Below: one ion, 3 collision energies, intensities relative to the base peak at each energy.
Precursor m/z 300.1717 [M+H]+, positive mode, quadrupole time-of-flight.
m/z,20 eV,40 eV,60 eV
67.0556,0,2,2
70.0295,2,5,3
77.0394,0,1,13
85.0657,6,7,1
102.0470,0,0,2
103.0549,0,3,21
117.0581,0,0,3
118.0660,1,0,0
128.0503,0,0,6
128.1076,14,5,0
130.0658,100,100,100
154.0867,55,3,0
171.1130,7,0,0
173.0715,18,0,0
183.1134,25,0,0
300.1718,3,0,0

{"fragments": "183.1134 C9H15N2O2+; 173.0715 C10H9N2O+; 154.0867 C8H12NO2+; 130.0658 C9H8N+; 128.1076 C7H14NO+; 77.0394 C6H5+", "formula": "C17H21N3O2", "smiles": "O=C(NCc1cc2ccccc2[nH]1)N1CCOC2(CCC2)C1"}
